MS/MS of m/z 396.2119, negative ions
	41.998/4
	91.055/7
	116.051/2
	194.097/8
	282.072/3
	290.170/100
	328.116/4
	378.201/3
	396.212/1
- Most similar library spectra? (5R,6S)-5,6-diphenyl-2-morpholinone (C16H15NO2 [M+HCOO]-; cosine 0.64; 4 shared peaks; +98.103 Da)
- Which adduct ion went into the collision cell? [M-H]-
- exact_mass_neutral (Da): 397.2188
- Possible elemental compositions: C23H31N3OS (+1.0 ppm), C21H36NO2PS (-3.2 ppm), C17H34Cl2FN5 (+4.1 ppm), C25H32ClNO (+4.9 ppm); 28 CHNOPSFCl formulas within 5 ppm
- Which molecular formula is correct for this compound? C23H31N3OS
- Precursor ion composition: C23H30N3OS-
- Give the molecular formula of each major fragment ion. 290.170 C16H24N3S-, 194.097 C14H12N-, 91.055 C7H7-
- Key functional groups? alcohol; tertiary amine; benzene ring
- Give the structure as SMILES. CN(C)C1CCCCC1NC(=S)NC(c1ccccc1)C(O)c1ccccc1
- MS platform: Orbitrap ID-X, MSn scans merged into one pseudo-MS2
- Energy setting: merged NCE 15/20/40/60
